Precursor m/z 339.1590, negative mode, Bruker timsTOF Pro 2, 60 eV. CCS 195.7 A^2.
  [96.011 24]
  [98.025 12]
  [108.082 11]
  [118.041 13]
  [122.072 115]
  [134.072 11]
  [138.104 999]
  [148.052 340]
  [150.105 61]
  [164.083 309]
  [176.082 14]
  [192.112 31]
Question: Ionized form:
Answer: [M-H]-
Question: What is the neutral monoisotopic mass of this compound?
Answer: 340.1648
Question: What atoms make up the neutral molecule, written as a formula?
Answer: C17H20N6O2
Question: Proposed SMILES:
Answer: CC(C)(C)c1cc(NC(=O)CCc2nc(-c3cccnc3)no2)[nH]n1
